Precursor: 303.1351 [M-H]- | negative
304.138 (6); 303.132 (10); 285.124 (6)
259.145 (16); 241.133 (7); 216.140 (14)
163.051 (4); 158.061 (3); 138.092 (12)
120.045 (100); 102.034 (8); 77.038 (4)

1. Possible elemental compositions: C16H20N2O4 (+0.2 ppm), C12H24F3O3P (+2.8 ppm), C17H16N6 (-4.2 ppm), C15H25ClO4 (-5.8 ppm); 30 CHNOPSFCl formulas within 10 ppm
2. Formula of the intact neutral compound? C16H20N2O4
3. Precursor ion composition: C16H19N2O4-
4. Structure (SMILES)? NC(=O)c1cccc(C(=O)N2CCCCC2CCC(=O)O)c1
5. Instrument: Bruker timsTOF Pro 2
6. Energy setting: 40 eV
7. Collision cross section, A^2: 170.4
